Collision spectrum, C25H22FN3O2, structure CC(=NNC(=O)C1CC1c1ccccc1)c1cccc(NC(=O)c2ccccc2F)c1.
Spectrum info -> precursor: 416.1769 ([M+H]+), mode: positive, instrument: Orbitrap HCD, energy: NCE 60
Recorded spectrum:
above 30% of base peak: 123.0238, 117.0697, 145.0646, 255.0926, 155.0601 | 5-30%: 115.0540, 214.0662, 134.0599, 65.0384, 272.1194 | below 5%: 91.0540, 186.0713, 94.0285, 166.0651, 188.0503, 228.0820, 127.0540, 132.0441, 132.0808, 257.1084
